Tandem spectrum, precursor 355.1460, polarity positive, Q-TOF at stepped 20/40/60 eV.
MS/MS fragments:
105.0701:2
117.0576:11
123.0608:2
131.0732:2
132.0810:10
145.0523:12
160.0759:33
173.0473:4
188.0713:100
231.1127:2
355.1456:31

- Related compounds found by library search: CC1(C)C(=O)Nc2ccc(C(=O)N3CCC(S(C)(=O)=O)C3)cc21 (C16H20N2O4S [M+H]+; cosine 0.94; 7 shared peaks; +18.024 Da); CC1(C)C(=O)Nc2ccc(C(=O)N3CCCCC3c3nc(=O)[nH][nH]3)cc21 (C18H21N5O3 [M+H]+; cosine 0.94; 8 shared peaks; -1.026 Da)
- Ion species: [M+H]+
- From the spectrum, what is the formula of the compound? C20H19FN2O3
- Identify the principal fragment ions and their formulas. 173.0473 C10H7NO2+, 160.0759 C10H10NO+, 145.0523 C9H7NO+, 132.0810 C9H10N+, 117.0576 C8H7N+
- Substructure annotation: amide, lactam, benzene ring, aryl fluoride
- Elucidated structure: CC1(C)C(=O)Nc2cc(C(=O)N3CCOc4cccc(F)c4C3)ccc21
